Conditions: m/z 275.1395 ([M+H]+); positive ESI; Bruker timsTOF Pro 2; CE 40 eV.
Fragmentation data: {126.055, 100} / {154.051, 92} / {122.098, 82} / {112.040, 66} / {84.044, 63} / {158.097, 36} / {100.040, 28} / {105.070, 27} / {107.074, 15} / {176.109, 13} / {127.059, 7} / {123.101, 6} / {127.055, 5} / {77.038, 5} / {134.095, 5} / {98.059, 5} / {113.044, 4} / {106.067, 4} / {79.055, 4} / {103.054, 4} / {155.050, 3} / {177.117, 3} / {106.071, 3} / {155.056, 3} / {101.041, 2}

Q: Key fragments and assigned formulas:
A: 154.051 C7H8NO3+; 126.055 C6H8NO2+; 122.098 C8H12N+
Q: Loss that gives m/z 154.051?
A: C8H11N
Q: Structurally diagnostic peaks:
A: 77.038 = phenyl
Q: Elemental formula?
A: C15H18N2O3
Q: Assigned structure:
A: Cc1ccc(NC(=O)CCN2C(=O)CCC2=O)cc1C
